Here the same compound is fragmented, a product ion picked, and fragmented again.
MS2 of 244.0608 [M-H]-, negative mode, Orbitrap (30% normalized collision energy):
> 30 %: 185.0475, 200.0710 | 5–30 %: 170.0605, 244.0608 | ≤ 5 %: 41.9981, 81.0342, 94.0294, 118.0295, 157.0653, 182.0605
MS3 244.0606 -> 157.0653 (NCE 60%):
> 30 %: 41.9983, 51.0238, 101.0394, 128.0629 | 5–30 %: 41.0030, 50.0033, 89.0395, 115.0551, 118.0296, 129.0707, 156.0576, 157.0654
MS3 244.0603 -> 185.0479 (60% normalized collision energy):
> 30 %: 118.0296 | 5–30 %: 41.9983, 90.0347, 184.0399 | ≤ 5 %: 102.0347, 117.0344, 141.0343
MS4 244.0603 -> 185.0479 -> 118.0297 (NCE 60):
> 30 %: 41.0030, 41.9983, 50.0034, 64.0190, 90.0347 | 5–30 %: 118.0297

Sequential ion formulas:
C13H10NO4- -(C2H3O2)-> C11H7NO2-
FORMULA: C13H11NO4
SMILES: COc1ccccc1-c1ccc(C(=O)O)c(=O)[nH]1
NAME: 6-(2-methoxyphenyl)-2-oxo-1,2-dihydropyridine-3-carboxylic acid
